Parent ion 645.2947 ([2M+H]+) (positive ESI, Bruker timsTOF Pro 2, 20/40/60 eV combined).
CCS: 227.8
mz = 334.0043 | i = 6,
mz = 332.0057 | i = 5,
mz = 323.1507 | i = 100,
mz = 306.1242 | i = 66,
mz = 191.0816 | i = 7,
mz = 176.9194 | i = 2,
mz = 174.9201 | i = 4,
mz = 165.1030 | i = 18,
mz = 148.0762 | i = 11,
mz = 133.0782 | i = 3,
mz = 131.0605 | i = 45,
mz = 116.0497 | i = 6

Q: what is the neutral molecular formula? C18H18N4O2. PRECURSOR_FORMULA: C36H37N8O4+. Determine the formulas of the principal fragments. 323.1507 C18H19N4O2+, 306.1242 C18H16N3O2+, 191.0816 C10H11N2O2+, 165.1030 C9H13N2O+, 148.0762 C9H10NO+, 131.0605 C8H7N2+, 116.0497 C8H6N+. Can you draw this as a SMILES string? N#Cc1ccc(CNC(=O)NCCc2cccc(C(N)=O)c2)cc1.
